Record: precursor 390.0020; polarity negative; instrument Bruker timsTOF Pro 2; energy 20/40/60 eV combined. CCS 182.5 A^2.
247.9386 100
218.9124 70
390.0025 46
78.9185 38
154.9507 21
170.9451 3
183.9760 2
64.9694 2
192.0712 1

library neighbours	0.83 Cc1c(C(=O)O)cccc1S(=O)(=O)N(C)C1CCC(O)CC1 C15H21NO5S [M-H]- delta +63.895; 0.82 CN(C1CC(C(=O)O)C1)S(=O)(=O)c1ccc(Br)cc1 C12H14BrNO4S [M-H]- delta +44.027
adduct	[M-H]-
neutral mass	391.0089
formula	C14H18BrNO5S
fragments	247.9386 C7H7BrNO2S-; 218.9124 C6H4BrO2S-; 170.9451 C6H4BrO-; 154.9507 C6H4Br-; 78.9185 Br-
groups	carboxylic acid, sulfonamide, benzene ring, aryl bromide
smiles	CN(CC1CCCOC1)S(=O)(=O)c1ccc(C(=O)O)cc1Br
